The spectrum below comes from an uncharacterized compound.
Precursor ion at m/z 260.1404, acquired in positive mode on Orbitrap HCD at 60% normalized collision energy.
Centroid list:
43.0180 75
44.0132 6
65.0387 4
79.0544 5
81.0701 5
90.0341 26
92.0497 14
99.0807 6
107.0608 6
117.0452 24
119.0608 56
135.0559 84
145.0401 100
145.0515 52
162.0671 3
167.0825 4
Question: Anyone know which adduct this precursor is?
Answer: [M+H]+
Question: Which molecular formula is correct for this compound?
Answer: C14H17N3O2
Question: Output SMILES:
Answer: CC1OCCC1(C)NC(=O)c1cccc2[nH]ncc12
